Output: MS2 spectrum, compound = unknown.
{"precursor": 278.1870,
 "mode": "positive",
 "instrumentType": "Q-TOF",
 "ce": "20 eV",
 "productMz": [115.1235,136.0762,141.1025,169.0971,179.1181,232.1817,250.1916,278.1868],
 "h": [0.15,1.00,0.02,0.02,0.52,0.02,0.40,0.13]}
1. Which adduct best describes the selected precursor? [M+H]+
2. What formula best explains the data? C15H23N3O2
3. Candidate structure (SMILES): CCCc1[nH]ccc1C(=O)N1CCNC(=O)C1C(C)C
